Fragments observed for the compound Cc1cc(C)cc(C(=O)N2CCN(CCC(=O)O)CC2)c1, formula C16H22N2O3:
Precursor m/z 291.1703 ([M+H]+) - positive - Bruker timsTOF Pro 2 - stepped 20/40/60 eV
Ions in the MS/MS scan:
77.0384:15[C6H5+] 79.0539:16[C6H7+] 99.0912:4[C5H11N2+] 103.0544:12[C8H7+] 105.0703:58[C8H9+] 133.0649:100[C9H9O+] 231.1497:4[C14H19N2O+] 291.1708:25[C16H23N2O3+]
